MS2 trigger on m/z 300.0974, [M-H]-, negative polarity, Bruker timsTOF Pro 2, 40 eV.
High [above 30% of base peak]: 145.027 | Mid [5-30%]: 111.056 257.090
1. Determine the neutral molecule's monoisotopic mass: 301.1038
2. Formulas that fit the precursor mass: C9H24N3O2PS2 (-0.3 ppm), C13H14F3N3O2 (+2.9 ppm), C11H11N9O2 (+3.7 ppm), C11H25ClNO2PS (+4.9 ppm), C16H11N7 (-9.7 ppm); 36 CHNOPSFCl formulas within 10 ppm
3. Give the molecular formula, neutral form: C13H14F3N3O2
4. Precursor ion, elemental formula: C13H13F3N3O2-
5. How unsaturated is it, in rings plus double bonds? 7
6. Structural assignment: NC(=O)N1CCC(NC(=O)c2cccc(C(F)(F)F)c2)C1
